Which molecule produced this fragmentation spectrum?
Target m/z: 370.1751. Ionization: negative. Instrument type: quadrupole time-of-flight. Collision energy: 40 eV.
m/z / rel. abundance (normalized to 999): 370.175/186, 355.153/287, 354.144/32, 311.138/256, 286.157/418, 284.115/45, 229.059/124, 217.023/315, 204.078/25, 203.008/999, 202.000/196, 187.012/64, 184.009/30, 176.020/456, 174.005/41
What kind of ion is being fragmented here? [M-H]-
Which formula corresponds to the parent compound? C18H24F3N3O2
Proposed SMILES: O(C)c1ccc(NC(=O)N2CCCC2C2CCCCC2)c(C(F)(F)F)n1
Annotated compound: 2-cyclohexyl-N-[6-methoxy-2-(trifluoromethyl)pyridin-3-yl]pyrrolidine-1-carboxamide
